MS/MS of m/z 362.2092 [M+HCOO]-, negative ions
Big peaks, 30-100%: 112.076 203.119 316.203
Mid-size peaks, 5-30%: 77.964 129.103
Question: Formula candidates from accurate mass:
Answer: C18H27N3O2 (+2.1 ppm), C13H28ClN7 (+4.8 ppm), C15H31N3O2S (-8.5 ppm); 12 CHNOPSFCl formulas within 10 ppm
Question: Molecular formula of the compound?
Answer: C18H27N3O2
Question: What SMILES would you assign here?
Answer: Cc1ccccc1C1(CNC(=O)NCCC(=O)NC(C)C)CC1
Question: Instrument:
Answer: Bruker timsTOF Pro 2
Question: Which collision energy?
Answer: 20/40/60 eV combined
Question: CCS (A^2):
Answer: 191.9
